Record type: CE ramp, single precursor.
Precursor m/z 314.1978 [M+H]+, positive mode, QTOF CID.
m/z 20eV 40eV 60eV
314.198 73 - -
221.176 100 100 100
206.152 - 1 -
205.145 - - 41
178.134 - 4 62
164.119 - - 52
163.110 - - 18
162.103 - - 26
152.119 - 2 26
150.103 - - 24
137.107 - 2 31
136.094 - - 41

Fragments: 221.176 C12H21N4+; 205.145 C11H17N4+; 178.134 C10H16N3+; 164.119 C9H14N3+; 162.103 C9H12N3+; 152.119 C8H14N3+; 150.103 C8H12N3+; 137.107 C8H13N2+
Formula: C17H23N5O
Name: 4-methyl-2-(propan-2-yl)-6-[4-(1H-pyrrole-2-carbonyl)piperazin-1-yl]pyrimidine
Smiles: c1(N2CCN(C(=O)c3ccc[nH]3)CC2)cc(C)nc(C(C)C)n1
